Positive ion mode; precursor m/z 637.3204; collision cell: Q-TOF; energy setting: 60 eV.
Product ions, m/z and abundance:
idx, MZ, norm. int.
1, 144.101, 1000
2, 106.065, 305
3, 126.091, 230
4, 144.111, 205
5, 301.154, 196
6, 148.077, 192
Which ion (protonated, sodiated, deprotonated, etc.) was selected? [2M+H]+
Predicted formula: C17H22N2O4
Give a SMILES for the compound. C(C(=O)N1CC(C(=O)O)CCC1C)c1ccc(NC(C)=O)cc1
